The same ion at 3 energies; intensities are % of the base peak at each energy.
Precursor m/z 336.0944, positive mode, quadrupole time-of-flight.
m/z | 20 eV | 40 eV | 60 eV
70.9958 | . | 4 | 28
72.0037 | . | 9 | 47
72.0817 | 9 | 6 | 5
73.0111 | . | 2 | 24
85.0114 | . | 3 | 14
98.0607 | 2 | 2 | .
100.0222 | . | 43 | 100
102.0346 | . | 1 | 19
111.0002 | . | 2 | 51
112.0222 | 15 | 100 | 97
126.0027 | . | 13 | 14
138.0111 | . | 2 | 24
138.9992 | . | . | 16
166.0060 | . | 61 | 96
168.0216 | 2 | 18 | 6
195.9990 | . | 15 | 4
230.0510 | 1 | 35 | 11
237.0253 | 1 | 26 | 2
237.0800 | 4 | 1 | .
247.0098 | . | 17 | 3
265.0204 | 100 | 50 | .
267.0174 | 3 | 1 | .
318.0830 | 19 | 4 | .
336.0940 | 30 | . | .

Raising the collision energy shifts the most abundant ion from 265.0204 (C12H10ClN2OS+) to 100.0222 (C4H6NS+).
Give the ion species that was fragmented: [M+H]+
What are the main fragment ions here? 318.0830 C16H17ClN3S+, 265.0204 C12H10ClN2OS+, 247.0098 C12H8ClN2S+, 237.0253 C11H10ClN2S+, 168.0216 C8H7ClNO+, 166.0060 C8H5ClNO+, 138.0111 C7H5ClN+, 112.0222 C5H6NS+
So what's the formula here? C16H18ClN3OS
Elucidated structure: Cc1csc(CNc2ccc(Cl)cc2C(=O)N2CCCC2)n1
